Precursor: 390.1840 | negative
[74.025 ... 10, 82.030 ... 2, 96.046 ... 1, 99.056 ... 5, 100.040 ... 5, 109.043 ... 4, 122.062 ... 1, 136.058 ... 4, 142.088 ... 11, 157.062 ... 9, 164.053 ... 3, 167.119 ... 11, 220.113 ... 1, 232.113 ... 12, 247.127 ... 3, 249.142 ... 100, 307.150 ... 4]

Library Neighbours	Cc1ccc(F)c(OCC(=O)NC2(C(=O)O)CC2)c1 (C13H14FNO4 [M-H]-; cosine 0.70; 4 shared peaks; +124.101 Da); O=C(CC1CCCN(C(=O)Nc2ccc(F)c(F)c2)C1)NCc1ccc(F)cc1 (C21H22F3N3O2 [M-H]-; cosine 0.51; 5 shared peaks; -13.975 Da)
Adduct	[M-H]-
Neutral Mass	391.1907
Formula	C20H26FN3O4
Fragments	249.142 C14H18FN2O-, 167.119 C9H15N2O-, 157.062 C6H9N2O3-, 142.088 C7H12NO2-, 74.025 C2H4NO2-
Smiles	Cc1ccc(CNC(=O)C2CCN(C(=O)CN3CCOCC3=O)CC2)cc1F
Instrument	Bruker timsTOF Pro 2
Collision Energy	40 eV
Ccs	197.0
